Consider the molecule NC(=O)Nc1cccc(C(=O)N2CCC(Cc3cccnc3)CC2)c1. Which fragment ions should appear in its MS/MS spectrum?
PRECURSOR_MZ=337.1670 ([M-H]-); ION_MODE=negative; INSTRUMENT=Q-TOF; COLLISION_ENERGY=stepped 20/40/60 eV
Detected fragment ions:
LARGE, above 30% of base peak	337.1662 [C19H21N4O2-] 294.1624 [C18H20N3O-]
MEDIUM, 5-30%	146.0970 [C10H12N-] 144.0818 [C10H10N-] 146.1037 201.1025 [C12H13N2O-]
SMALL, below 5%	92.0509 [C6H6N-] 291.1626 [C18H19N4-] 120.0460 [C7H6NO-]
Collision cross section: 183.0
